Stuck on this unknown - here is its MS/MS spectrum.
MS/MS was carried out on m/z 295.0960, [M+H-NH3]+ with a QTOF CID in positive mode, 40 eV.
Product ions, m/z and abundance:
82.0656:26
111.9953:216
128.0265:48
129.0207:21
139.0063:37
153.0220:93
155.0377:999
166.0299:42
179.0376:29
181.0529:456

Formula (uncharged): C13H18ClN5O2
Suggested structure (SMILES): NC(=O)NC(=O)CCN1CCN(c2cc(Cl)ccn2)CC1
